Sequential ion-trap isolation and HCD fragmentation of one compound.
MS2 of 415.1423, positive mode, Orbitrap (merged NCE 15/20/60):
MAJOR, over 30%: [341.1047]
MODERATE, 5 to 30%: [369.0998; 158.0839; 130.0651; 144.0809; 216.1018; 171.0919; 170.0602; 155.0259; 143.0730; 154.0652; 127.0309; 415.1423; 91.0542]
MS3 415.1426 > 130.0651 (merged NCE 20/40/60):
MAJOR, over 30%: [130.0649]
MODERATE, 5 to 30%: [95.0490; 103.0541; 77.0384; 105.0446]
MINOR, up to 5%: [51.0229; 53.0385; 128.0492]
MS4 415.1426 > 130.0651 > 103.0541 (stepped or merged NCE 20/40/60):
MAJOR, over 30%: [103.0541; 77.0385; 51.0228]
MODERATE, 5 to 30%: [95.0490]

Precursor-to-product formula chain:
C22H24ClN2O4+ -(C13H16ClNO4)-> C9H8N+ -(CHN)-> C8H7+
adduct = [M+H]+
formula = C22H23ClN2O4
smiles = CCOC(=O)C(Cc1c[nH]c2ccccc12)NC(=O)COc1ccc(Cl)c(C)c1
